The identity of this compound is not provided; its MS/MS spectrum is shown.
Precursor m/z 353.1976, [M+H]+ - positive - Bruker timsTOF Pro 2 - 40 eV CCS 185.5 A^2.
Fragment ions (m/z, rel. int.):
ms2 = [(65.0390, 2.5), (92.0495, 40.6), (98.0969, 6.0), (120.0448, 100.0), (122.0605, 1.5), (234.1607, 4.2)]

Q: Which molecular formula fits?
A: C20H24N4O2
Q: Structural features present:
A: amide; pyridine; pyrrolidine
Q: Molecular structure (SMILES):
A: Cc1ccncc1C(=O)NCCC1CCN(C(=O)c2cnccc2C)C1
